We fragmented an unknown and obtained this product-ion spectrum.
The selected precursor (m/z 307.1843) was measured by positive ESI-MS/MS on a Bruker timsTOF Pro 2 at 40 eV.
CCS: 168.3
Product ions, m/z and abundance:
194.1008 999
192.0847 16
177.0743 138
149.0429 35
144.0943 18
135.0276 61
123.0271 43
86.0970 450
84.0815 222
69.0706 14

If [M+H]+ is correct, the neutral compound is 307.1843 - 1.0073 = 306.1770 Da.
Mass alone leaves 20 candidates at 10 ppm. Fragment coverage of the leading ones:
C17H26N2OS +1.4 ppm, 99%
C9H22N8O4 +2.0 ppm, 93%
C12H21F3N6 -3.1 ppm, 35%
C14H24F2N2O3 +5.0 ppm, 35%
C10H23FN8S +6.5 ppm, 94%
best_formula=C17H26N2OS ppm_error=+1.4 rdbe=6
Breaking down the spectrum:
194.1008 C11H16NS+, loss of C6H11NO
177.0743 C11H13S+, loss of C6H14N2O
135.0276 C8H7S+, loss of C9H20N2O
86.0970 C5H12N+, loss of C12H15NOS
84.0815 C5H10N+, loss of C12H17NOS
Bond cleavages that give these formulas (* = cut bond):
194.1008 *N1CCC(CSc2ccccc2)C1
177.0743 *CCC(C*)CSc1ccccc1
135.0276 *C(*)CSc1ccccc1
86.0970 *C(N)C(C)(C)C
In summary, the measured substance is CC(C)(C)C(N)C(=O)N1CCC(CSc2ccccc2)C1, of composition C17H26N2OS.
